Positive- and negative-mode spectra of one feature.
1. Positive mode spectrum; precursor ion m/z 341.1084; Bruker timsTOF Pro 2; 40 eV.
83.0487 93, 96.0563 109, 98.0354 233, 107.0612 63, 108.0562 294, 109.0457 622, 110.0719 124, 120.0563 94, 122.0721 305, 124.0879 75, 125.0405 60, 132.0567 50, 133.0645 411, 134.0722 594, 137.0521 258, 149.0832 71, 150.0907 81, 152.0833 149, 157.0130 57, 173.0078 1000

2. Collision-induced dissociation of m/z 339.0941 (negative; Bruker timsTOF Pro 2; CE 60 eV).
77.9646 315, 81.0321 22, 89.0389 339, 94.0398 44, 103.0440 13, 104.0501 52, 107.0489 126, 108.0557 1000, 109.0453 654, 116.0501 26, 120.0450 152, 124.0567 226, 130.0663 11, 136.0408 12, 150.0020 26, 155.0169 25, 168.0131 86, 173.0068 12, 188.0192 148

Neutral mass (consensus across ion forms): 340.1011 from 341.1084 as [M+H]+, 340.1014 from 339.0941 as [M-H]-
Question: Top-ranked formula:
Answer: C14H17FN4O3S
Question: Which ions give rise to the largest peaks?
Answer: from the [M-H]- precursor, 188.0192 C7H7FNO2S-; 109.0453 C7H6F-; 108.0557 C5H6N3-; 89.0389 C7H5-; 77.9646 NO2S-
Question: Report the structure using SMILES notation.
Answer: Cc1cccc(S(=O)(=O)NCC2CCC(c3ncn[nH]3)O2)c1F
